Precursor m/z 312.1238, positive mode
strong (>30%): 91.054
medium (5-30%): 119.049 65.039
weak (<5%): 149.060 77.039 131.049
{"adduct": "[M+H]+", "formula": "C18H17NO4", "fragments": "149.060 C9H9O2+, 119.049 C8H7O+, 91.054 C7H7+, 65.039 C5H5+", "smiles": "O=C(NCCc1ccc2c(c1)OCO2)C1Cc2ccccc2O1", "instrument": "Bruker timsTOF Pro 2", "collision_energy": "60 eV", "ccs": "169.2"}
